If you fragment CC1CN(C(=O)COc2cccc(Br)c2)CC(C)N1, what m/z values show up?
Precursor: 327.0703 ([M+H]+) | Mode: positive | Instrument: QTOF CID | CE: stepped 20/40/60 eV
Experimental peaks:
- 78.047 | 5 = C6H6+,
- 82.066 | 4 = C5H8N+,
- 84.045 | 4 = C4H6NO+,
- 84.082 | 3 = C5H10N+,
- 97.089 | 3 = C6H11N+,
- 98.061 | 4 = C5H8NO+,
- 99.068 | 11 = C5H9NO+,
- 113.109 | 2 = C6H13N2+,
- 115.123 | 4 = C6H15N2+,
- 127.123 | 3 = C7H15N2+,
- 154.950 | 19 = C6H4Br+,
- 156.966 | 3 = C6H6Br+,
- 184.960 | 13 = C7H6BrO+,
- 270.012 | 44 = C11H13BrNO2+,
- 310.044 | 8 = C14H17BrNO2+,
- 327.070 | 100 = C14H20BrN2O2+
Ion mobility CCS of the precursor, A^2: 167.0
